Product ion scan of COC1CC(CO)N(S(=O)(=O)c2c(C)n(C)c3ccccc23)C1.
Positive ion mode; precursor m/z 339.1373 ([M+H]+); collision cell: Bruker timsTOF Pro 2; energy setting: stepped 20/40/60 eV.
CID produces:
HIGH, > 30 %: [114.092 [C6H12NO+] / 160.076 / 208.043 [C10H10NO2S+]]
MID, 5–30 %: [82.065 [C5H8N+] / 117.061 / 143.073 [C10H9N+] / 144.081 [C10H10N+]]
LOW, ≤ 5 %: [77.038 [C6H5+] / 91.054 / 115.055 [C9H7+] / 127.055 [C10H7+] / 132.081 [C9H10N+] / 145.052 / 146.095 [C10H12N+] / 210.040 / 339.137 [C16H23N2O4S+]]
